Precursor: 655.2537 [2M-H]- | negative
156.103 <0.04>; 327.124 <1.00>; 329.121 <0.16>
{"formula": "C14H21ClN4O3", "fragments": "156.103 C8H14NO2-", "smiles": "Cn1cc(Cl)c(CNC(=O)N2CCCCC2CCC(=O)O)n1", "instrument": "Bruker timsTOF Pro 2", "collision_energy": "20 eV", "ccs": "241.6"}
